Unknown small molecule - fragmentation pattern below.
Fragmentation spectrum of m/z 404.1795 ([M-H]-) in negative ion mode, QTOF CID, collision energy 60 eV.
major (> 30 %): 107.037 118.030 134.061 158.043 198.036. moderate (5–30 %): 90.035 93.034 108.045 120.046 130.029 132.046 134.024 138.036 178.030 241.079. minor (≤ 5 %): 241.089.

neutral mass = 405.1864
precursor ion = C21H24F2N3O3-
fragments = 158.043 C7H6F2NO-, 134.061 C8H8NO-, 107.037 C6H5NO-
formula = C21H25F2N3O3
rdbe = 10
groups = amide; tertiary amine; aniline nitrogen; benzene ring; piperazine
smiles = c1cc(OC(F)F)ccc1NC(=O)CN1CCN(c2ccccc2OCC)CC1
name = N-[4-(difluoromethoxy)phenyl]-2-[4-(2-ethoxyphenyl)piperazin-1-yl]acetamide
